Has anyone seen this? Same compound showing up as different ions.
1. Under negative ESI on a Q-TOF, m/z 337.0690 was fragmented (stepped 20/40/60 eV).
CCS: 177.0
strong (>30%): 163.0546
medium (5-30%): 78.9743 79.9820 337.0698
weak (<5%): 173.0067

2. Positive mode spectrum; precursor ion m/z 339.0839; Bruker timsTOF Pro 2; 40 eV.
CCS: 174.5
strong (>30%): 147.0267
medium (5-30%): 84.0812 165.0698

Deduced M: 338.0763 from 337.0690 as [M-H]-; 338.0766 from 339.0839 as [M+H]+.
Question: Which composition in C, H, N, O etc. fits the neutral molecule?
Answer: C15H18N2O3S2
Question: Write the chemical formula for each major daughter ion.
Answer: from the [M-H]- precursor, 163.0546 C5H11N2O2S-, 79.9820 H2NO2S-, 78.9743 HNO2S-
Question: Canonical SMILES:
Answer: NS(=O)(=O)C1CCCN(C(=O)Cc2csc3ccccc23)C1
